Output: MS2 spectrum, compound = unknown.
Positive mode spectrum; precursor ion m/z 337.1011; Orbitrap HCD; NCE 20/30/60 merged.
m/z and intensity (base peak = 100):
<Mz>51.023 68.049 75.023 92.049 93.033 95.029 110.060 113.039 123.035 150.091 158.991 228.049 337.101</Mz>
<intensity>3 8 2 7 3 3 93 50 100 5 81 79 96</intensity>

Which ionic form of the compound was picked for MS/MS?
[M+H]+
Give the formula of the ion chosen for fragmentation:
C16H18FN2O3S+
Fragment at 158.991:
C6H4FO2S+
Empirical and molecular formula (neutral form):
C16H17FN2O3S
Sum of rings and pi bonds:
9
Functional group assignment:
sulfonamide, benzene ring, pyridine, pyrrolidine, aryl fluoride
Deduced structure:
Cc1cccc(OC2CCN(S(=O)(=O)c3ccc(F)cc3)C2)n1
